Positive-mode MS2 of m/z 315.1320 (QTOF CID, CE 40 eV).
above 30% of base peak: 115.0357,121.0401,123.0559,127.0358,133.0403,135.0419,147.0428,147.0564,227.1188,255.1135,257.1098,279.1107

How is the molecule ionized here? [M+H]+
Formula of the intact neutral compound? C15H17F3N2O2
Peak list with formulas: 255.1135 C15H15N2O2+; 135.0419 C6H6F3+; 121.0401 C6H5N2O+
What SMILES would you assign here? FC(F)(F)C1CCN(c2ncccc2C(=O)O)CC12CCC2
